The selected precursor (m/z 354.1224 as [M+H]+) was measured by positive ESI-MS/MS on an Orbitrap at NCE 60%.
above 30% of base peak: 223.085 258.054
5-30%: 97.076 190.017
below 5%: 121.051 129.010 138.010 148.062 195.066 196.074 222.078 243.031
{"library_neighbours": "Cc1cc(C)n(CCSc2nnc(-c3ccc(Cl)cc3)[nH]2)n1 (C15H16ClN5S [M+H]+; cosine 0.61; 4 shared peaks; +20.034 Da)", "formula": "C17H16ClN7", "precursor_ion": "C17H17ClN7+", "smiles": "Cc1cc(C)n(-c2nc(Nc3ccc(Cl)cc3)c3ncn(C)c3n2)n1"}
